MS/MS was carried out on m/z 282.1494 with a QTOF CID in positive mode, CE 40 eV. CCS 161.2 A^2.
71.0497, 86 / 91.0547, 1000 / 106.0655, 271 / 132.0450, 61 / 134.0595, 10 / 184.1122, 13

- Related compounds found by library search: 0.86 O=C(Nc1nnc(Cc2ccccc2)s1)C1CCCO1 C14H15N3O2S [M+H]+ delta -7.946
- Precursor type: [M+H]+
- Molecular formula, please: C18H19NO2
- Which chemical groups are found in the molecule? amide, benzene ring
- Deduced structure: O=C(Nc1ccccc1Cc1ccccc1)C1CCCO1
